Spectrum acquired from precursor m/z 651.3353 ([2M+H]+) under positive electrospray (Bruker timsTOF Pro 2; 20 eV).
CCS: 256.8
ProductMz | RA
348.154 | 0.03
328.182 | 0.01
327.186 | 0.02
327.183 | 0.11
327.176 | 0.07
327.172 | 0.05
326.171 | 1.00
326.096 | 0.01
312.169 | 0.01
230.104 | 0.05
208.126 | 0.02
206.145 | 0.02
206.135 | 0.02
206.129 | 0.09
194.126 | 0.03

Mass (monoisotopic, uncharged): 325.1651. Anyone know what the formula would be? C16H19N7O. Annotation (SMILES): n1ccnc(NCC2CC(=O)N(C)C2c2cnn(C)c2C)c1C#N.
